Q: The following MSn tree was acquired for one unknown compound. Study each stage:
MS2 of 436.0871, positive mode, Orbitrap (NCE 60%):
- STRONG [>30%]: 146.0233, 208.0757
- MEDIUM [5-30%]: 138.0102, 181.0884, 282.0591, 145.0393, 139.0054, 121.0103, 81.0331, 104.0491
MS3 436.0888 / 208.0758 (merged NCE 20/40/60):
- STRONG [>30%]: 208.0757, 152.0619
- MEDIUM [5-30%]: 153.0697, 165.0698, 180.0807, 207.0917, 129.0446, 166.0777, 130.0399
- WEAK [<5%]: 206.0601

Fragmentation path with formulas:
C23H19ClN3O2S+, minus C9H9ClN2OS gives C14H10NO+
{"adduct": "[M+H]+", "formula": "C23H18ClN3O2S", "smiles": "O=C(NN=Cc1ccc(Cl)cc1)c1ccc(N2C(=O)CSC2c2ccccc2)cc1"}
